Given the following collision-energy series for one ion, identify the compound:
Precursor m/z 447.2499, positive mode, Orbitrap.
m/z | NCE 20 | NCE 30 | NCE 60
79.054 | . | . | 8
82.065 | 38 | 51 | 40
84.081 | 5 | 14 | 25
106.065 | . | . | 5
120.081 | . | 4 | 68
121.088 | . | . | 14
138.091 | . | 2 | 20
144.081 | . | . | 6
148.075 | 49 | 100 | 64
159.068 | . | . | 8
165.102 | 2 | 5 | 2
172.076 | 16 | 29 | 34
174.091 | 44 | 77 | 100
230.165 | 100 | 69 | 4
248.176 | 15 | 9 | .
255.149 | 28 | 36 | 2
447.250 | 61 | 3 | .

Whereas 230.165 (C14H20N3+) is the most intense fragment under gentle conditions, 174.091 (C11H12NO+) prevails under harsh ones.
- Ionization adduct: [M+H]+
- MolecularFormula: C25H30N6O2
- Propose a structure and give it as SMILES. Cc1ccc(-n2cc(C(=O)N3CCC(NC(=O)c4cccc(N(C)C)c4)CC3)nn2)cc1C
